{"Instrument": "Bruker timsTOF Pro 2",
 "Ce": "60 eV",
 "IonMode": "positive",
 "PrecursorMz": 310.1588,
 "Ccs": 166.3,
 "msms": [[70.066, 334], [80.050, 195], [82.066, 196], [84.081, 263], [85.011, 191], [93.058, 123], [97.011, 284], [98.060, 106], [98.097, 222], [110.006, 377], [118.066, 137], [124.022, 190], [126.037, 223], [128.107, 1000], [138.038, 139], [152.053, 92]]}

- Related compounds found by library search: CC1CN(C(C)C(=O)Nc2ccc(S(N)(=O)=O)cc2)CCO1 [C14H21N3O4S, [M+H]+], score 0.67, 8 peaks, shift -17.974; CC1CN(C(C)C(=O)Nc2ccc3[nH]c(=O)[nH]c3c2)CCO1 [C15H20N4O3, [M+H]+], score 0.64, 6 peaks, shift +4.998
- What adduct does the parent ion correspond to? [M+H]+
- Which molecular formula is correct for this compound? C15H23N3O2S
- What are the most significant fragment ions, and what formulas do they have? 128.107 C7H14NO+, 110.006 C5H4NS+, 97.011 C5H5S+, 84.081 C5H10N+, 70.066 C4H8N+
- functional_groups: lactam, tertiary amine, piperazine, morpholine, thiophene
- State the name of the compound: 4-[2-(2-methylmorpholin-4-yl)ethyl]-1-(thiophen-2-yl)piperazin-2-one
- Please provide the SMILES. CC1CN(CCN2CCN(c3cccs3)C(=O)C2)CCO1
